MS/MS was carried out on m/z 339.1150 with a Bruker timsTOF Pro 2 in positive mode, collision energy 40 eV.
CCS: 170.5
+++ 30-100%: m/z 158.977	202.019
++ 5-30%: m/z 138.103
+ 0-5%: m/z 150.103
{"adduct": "[M+H]+", "formula": "C16H20Cl2N4", "fragments": "202.019 C9H10Cl2N+, 158.977 C7H5Cl2+, 138.103 C7H12N3+", "smiles": "CN(Cc1cc(Cl)cc(Cl)c1)Cc1nnc2n1CCCCC2"}
